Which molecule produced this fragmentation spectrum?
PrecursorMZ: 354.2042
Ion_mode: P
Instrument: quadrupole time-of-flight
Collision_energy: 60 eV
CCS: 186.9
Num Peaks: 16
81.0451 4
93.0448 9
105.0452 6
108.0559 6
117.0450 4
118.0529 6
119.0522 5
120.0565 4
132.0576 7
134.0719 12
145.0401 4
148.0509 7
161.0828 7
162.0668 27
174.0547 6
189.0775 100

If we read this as [M+H]+, the neutral should be 354.2042 - 1.0073 = 353.1969 Da.
Note: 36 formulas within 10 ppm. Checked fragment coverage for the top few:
C18H23N7O +1.5 ppm, 98%
C15H24FN7O2 -1.8 ppm, 98%
C16H28N5O2P -3.2 ppm, 98%
C15H27N7OS -8.1 ppm, 98%
Equal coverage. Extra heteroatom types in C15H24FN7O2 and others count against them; C18H23N7O stands (+1.5 ppm, RDBE 11).
Peak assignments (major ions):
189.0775 C9H9N4O+, loss of C9H15N3
162.0668 C8H8N3O+, loss of C10H16N4
161.0828 C8H9N4+, loss of C10H15N3O
148.0509 C7H6N3O+, loss of C11H18N4
134.0719 C7H8N3+, loss of C11H16N4O
132.0576 C7H6N3+, loss of C11H18N4O
118.0529 C7H6N2+, loss of C11H18N5O
105.0452 C6H5N2+, loss of C12H19N5O
93.0448 C5H5N2+, loss of C13H19N5O
For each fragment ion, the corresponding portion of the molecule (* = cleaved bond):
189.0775 *C(=O)c1c(C)nn(C)c1-n1cccn1
161.0828 *c1c(C)nn(C)c1-n1cccn1
Assigned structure Cc1nn(C)c(-n2cccn2)c1C(=O)N1CCC(c2ccnn2C)CC1; molecular formula C18H23N7O.
